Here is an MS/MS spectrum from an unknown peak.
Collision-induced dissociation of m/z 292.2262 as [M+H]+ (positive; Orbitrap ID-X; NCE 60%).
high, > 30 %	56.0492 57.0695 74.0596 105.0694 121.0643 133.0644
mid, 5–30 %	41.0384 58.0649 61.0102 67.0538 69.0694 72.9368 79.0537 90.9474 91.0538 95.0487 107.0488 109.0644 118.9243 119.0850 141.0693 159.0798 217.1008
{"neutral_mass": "291.2198", "fragments": "133.0644 C9H9O+; 121.0643 C8H9O+; 107.0488 C7H7O+; 105.0694 C8H9+; 74.0596 C3H8NO+; 69.0694 C5H9+; 57.0695 C4H9+; 56.0492 C3H6N+", "formula": "C18H29NO2", "rdbe": "5", "class": "Benzenoids > Phenol ethers", "smiles": "CC(C)(C)NCC(O)COc1ccccc1C1CCCC1", "name": "penbutolol"}
